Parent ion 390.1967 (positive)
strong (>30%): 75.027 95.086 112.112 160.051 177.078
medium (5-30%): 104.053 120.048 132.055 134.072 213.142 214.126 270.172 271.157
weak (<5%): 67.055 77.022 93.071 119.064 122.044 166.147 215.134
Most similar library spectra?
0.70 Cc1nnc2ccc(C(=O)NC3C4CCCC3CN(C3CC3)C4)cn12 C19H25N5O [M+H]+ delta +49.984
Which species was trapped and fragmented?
[M+H]+
Give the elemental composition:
C19H27N5O2S
What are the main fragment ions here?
177.078 C8H9N4O+; 160.051 C8H6N3O+; 112.112 C7H14N+; 95.086 C7H11+; 75.027 C3H7S+
Which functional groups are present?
amide; thioether; pyridine; imidazole
Which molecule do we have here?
3-methyl-N-({1-[2-(methylsulfanyl)propanamido]cyclohexyl}methyl)-3H-imidazo[4,5-b]pyridine-6-carboxamide
Enter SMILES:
CSC(C)C(=O)NC1(CNC(=O)c2cnc3c(c2)ncn3C)CCCCC1
Instrument:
Bruker timsTOF Pro 2
CE:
40 eV
Collision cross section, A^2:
200.0
